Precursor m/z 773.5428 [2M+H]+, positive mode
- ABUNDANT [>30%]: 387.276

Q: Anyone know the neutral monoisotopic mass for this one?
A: 386.2682
Q: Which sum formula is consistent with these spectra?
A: C22H34N4O2
Q: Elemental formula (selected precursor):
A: C44H69N8O4+
Q: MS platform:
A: Bruker timsTOF Pro 2
Q: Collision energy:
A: 40 eV
Q: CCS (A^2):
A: 285.5
